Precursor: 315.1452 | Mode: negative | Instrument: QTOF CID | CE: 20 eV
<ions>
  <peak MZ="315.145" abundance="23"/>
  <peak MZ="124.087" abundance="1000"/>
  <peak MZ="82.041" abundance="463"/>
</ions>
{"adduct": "[M-H]-", "formula": "C16H20N4O3", "precursor_ion": "C16H19N4O3-", "smiles": "CC(C)n1ncnc1CN1CCOc2ccccc2C1C(=O)O"}
